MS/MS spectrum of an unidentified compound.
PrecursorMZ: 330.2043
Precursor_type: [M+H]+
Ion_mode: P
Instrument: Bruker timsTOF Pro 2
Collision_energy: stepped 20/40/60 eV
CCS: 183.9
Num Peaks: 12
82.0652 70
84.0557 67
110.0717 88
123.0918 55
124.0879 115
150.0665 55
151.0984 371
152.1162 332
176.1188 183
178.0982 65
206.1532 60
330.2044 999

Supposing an [M+H]+ ion, M works out to 330.2043 - 1.0073 = 329.1970 Da.
10 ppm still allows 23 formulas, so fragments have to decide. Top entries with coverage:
C13H24FN7O2 -1.6 ppm, 77%
C16H23N7O +1.9 ppm, 77%
C14H28N5O2P -3.2 ppm, 77%
Fragment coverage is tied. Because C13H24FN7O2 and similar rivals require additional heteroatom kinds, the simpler C16H23N7O is chosen (+1.9 ppm; RDBE 9).
Subformula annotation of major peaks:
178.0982 C9H12N3O+, loss of C7H12N4
176.1188 C10H14N3+, loss of C6H10N4O
151.0984 C7H11N4+, loss of C9H13N3O
124.0879 C6H10N3+, loss of C10H14N4O
110.0717 C5H8N3+, loss of C11H16N4O
84.0557 C3H6N3+, loss of C13H18N4O
82.0652 C5H8N+, loss of C11H16N6O
Structure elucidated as CCn1nc(NC(=O)C2Cn3c(C)nnc3CN2C)cc1C1CC1; its formula is C16H23N7O.
Isomeric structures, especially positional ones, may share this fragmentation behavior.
